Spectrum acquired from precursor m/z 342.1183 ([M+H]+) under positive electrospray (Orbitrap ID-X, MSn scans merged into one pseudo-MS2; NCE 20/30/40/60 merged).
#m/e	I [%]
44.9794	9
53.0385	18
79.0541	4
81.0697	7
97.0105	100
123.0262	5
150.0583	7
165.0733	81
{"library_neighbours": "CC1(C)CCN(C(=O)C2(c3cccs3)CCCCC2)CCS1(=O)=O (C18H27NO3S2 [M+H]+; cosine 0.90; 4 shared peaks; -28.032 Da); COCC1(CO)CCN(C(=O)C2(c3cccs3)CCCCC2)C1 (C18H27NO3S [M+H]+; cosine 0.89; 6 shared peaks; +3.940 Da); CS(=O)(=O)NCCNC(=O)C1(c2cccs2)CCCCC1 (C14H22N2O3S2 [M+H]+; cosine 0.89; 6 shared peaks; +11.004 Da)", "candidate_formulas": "C10H20ClN5O6 (+2.4 ppm), C16H23NO3S2 (-2.7 ppm), C16H20FNO4S (+3.9 ppm), C19H17ClFN3 (+4.5 ppm), C11H18ClF6N3 (+4.9 ppm); 32 CHNOPSFCl formulas within 5 ppm", "formula": "C16H23NO3S2", "precursor_ion": "C16H24NO3S2+", "smiles": "CS(=O)(=O)C1CCN(C(=O)C2(c3cccs3)CCCCC2)C1", "name": "3-methanesulfonyl-1-[1-(thiophen-2-yl)cyclohexanecarbonyl]pyrrolidine"}
